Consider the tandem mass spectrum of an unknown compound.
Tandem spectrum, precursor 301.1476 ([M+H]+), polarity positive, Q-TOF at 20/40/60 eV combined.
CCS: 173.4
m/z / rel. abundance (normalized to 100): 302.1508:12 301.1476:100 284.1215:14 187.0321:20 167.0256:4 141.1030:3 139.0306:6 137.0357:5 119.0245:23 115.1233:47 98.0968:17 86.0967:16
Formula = C13H18F2N4O2
Groups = secondary amine; urea; pyridine; pyrrolidine
Smiles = CC1(C)NCCC1NC(=O)Nc1ccc(OC(F)F)nc1
